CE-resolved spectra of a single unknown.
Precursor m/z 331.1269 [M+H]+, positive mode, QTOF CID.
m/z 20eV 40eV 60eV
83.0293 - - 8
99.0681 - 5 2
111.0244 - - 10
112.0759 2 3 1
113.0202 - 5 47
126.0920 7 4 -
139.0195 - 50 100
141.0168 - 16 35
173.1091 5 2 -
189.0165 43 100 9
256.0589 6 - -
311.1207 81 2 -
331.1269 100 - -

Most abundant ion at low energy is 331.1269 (C15H18F3N2O3+); at high energy it is 139.0195 (C7H4FO2+).
- Major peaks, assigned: 311.1207 C15H17F2N2O3+, 189.0165 C8H4F3O2+, 139.0195 C7H4FO2+, 113.0202 C6H3F2+, 111.0244 C6H4FO+
- Which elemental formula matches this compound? C15H17F3N2O3
- Structure, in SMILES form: CN1CCOC2CN(C(=O)c3ccc(F)cc3OC(F)F)CC21
- What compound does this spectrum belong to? (4aS,7aR)-6-[2-(difluoromethoxy)-4-fluorobenzoyl]-4-methyl-octahydropyrrolo[3,4-b][1,4]oxazine
